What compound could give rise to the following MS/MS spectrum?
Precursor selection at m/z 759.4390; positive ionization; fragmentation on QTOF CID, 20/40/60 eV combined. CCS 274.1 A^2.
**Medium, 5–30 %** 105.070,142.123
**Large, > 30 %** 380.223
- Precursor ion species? [2M+H]+
- Elemental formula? C24H29NO3
- Inferred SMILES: Cc1cccc(COc2cccc(CC(=O)N3CCC4(CCCOC4)C3)c2)c1
- Compound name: 2-{3-[(3-methylphenyl)methoxy]phenyl}-1-{7-oxa-2-azaspiro[4.5]decan-2-yl}ethan-1-one
